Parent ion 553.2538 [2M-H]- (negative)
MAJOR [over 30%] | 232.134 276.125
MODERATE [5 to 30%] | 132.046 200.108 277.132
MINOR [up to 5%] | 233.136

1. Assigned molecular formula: C15H19NO4
2. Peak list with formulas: 276.125 C15H18NO4-; 232.134 C14H18NO2-; 200.108 C13H14NO-; 132.046 C8H6NO-
3. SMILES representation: COCc1ccccc1C(=O)N1CCCC(C(=O)O)C1
4. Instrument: Bruker timsTOF Pro 2
5. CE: 40 eV
6. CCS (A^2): 230.5
